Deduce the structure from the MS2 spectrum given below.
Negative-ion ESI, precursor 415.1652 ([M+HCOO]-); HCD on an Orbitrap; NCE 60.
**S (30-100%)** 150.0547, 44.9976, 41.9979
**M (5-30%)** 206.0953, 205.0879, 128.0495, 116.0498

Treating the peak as [M+HCOO]- leaves a neutral of 415.1652 - 44.9982 = 370.1670 Da.
5 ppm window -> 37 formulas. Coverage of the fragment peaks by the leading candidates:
C19H23ClN6 -0.7 ppm, 100%
C24H22N2O2 -3.1 ppm, 100%
C22H21F3N2 +3.5 ppm, 100%
C20H18N8 +4.2 ppm, 100%
Explained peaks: C24H22N2O2 ties C20H18N8. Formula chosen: C24H22N2O2 (-3.1 ppm, RDBE 15).
Interpretation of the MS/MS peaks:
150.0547 C8H8NO2-, loss of C17H15NO2
128.0495 C9H6N-, loss of C16H17NO4
116.0498 C8H6N-, loss of C17H17NO4
41.9979 CNO-, loss of C24H23NO3; cyanate
Fragment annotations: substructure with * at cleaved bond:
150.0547 *NC(=O)c1ccc(OC)cc1
128.0495 *C(*)c1c[nH]c2ccccc12
116.0498 *c1c[nH]c2ccccc12
Class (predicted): Organoheterocyclic compounds / Indoles and derivatives
Formula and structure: C24H22N2O2; c1cccc(C(CNC(=O)c2ccc(OC)cc2)c2c[nH]c3ccccc23)c1
